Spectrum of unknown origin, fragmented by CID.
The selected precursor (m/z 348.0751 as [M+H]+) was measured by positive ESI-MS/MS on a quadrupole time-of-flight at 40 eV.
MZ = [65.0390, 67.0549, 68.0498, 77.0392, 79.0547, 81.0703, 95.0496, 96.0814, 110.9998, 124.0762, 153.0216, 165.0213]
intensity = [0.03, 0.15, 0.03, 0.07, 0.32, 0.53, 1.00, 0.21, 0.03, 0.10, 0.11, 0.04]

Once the [M+H]+ adduct is accounted for, M = 348.0751 - 1.0073 = 347.0678 Da.
Mass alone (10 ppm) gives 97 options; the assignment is C16H14ClN3O4, error +1.6 ppm, RDBE 11.
Key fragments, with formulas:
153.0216 C7H6ClN2+, loss of C9H9NO4
124.0762 C7H10NO+, loss of C9H5ClN2O3
96.0814 C6H10N+, loss of C10H5ClN2O4
95.0496 C6H7O+, loss of C10H8ClN3O3
81.0703 C6H9+, loss of C10H6ClN3O4
79.0547 C6H7+, loss of C10H8ClN3O4
67.0549 C5H7+, loss of C11H8ClN3O4
Identified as 3-{[3-(4-chlorophenyl)-1,2,4-oxadiazol-5-yl]methyl}-1-oxa-3-azaspiro[4.4]nonane-2,4-dione (C16H14ClN3O4); SMILES: O=C1OC2(CCCC2)C(=O)N1Cc1nc(-c2ccc(Cl)cc2)no1
Some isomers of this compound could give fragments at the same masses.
